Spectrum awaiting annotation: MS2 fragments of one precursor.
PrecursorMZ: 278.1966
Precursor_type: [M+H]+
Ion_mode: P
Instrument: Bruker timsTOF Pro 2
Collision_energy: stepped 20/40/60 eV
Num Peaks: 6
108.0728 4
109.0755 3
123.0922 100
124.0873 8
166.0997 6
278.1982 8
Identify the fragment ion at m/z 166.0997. C8H12N3O+. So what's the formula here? C14H23N5O. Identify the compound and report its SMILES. Cc1nn(C)c(C)c1CNc1nnc(CC(C)(C)C)o1.
